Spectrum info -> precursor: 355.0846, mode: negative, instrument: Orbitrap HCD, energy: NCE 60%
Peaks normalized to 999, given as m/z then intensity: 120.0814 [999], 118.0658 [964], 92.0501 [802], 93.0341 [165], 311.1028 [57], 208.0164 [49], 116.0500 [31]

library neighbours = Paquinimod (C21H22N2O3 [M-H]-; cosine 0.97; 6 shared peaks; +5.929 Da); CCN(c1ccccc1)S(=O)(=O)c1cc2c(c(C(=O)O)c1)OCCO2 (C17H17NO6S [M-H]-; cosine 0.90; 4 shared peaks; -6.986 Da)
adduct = [M-H]-
candidate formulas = C13H18F2O9 (0.0 ppm), C11H18ClF5N2O3 (-2.1 ppm), C19H17ClN2O3 (-2.5 ppm), C16H20O7S (-3.1 ppm), C8H12F4N10S (+4.4 ppm); 60 CHNOPSFCl formulas within 5 ppm
formula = C19H17ClN2O3
fragments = 120.0814 C8H10N-, 118.0658 C8H8N-, 92.0501 C6H6N-
class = Benzenoids > Benzene and substituted derivatives > Anilides
groups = amide, benzene ring, pyridine, aryl chloride
name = Laquinimod
smiles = CCN(C(=O)c1c(O)c2c(Cl)cccc2n(C)c1=O)c1ccccc1
